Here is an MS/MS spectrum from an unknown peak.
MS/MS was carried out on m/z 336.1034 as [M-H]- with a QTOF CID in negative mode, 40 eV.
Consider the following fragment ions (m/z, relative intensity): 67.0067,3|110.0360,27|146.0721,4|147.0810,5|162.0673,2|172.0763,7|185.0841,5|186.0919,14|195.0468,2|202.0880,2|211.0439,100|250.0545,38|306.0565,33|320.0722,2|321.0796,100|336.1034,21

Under [M-H]-, neutral M equals 336.1034 + 1.0073 = 337.1107 Da.
Taking C15H19N3O4S from the 69 candidates at 10 ppm (+3.1 ppm error, RDBE 8).
MS2 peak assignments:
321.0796 C14H15N3O4S-, loss of a methyl radical (CH3)
306.0565 C13H12N3O4S-, loss of C2H6
211.0439 C10H11O3S-, loss of C5H7N3O
147.0810 C10H11O-, loss of C5H7N3O3S
110.0360 C4H4N3O-, loss of C11H14O3S
Suggested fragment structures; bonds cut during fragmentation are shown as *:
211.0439 *S(=O)(=O)c1ccc2c(c1)CC(C)(C)O2
147.0810 *c1ccc2c(c1)CC(C)(C)O2
The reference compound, COc1cc(NS(=O)(=O)c2ccc3c(c2)CC(C)(C)O3)n(C)n1, has the formula C15H19N3O4S.
